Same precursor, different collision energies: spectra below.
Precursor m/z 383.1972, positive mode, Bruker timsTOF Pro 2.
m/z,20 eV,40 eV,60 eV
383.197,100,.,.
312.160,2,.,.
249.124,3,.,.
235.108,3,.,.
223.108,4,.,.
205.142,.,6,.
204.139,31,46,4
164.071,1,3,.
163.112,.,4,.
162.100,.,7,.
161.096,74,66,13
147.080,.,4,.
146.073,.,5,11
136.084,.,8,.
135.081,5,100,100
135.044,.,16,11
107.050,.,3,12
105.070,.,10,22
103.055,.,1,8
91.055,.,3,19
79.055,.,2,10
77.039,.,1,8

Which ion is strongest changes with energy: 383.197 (C22H27N2O4+) at the low end, 135.081 (C9H11O+) at the high end.
{"adduct": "[M+H]+", "fragments": "204.139 C13H18NO+; 161.096 C11H13O+; 146.073 C10H10O+; 135.081 C9H11O+; 135.044 C8H7O2+; 107.050 C7H7O+; 105.070 C8H9+; 91.055 C7H7+", "formula": "C22H26N2O4", "name": "4-{[2-(7-methoxy-2,3,4,5-tetrahydro-1H-2-benzazepin-2-yl)propanamido]methyl}benzoic acid", "smiles": "COc1ccc2c(c1)CCCN(C(C)C(=O)NCc1ccc(C(=O)O)cc1)C2"}
